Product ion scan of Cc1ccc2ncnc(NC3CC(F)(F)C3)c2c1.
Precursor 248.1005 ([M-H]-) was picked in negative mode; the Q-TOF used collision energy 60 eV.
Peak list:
m/z|int|Annotation
130.0535|157|C8H6N2-
131.0616|999|C8H7N2-
140.0259|59|C8H2N3-
155.0608|30|C10H7N2-
156.0572|86|C9H6N3-
158.0725|211|C9H8N3-
165.0449|26|C11H5N2-
181.0766|70|C12H9N2-
182.0725|63|C11H8N3-
192.0572|70|C12H6N3-
206.0727|65|
207.0813|38|
208.0849|29|
Collision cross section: 155.3
